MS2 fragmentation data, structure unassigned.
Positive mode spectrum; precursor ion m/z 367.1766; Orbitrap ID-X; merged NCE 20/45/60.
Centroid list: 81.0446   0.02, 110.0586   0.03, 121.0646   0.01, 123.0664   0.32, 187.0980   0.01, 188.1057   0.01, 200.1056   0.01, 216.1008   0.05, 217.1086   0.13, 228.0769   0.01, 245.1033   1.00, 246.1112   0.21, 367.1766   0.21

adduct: [M+H]+
neutral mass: 366.1692
formula: C20H22N4O3
smiles: COc1ccc(COc2ccc(Cc3cnc(N)nc3N)cc2OC)cc1
